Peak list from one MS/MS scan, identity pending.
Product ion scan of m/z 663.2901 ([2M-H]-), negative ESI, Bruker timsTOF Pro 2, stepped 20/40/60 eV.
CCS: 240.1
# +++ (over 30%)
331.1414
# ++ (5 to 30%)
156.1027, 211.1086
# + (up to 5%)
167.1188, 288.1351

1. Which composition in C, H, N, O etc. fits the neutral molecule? C16H20N4O4
2. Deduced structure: O=C(O)CCC1CCCN(C(=O)Cn2nc3ccccn3c2=O)C1
3. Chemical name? 3-[1-(2-{3-oxo-2H,3H-[1,2,4]triazolo[4,3-a]pyridin-2-yl}acetyl)piperidin-3-yl]propanoic acid
